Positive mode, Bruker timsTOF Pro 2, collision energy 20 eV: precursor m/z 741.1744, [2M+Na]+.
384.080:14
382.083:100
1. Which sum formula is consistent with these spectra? C19H18ClNO4
2. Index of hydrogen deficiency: 11
